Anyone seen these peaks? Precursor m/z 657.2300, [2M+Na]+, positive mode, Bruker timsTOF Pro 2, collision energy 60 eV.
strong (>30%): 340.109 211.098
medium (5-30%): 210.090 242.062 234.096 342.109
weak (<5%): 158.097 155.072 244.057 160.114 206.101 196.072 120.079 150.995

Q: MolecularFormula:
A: C16H19N3O2S
Q: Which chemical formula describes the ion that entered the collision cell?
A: C32H38N6NaO4S2+
Q: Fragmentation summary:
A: 242.062 C12H13NNaOS+, 210.090 C12H13NNaO+
Q: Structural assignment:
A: Cc1ccc(N2CCCC(SCc3noc(C)n3)C2=O)cc1
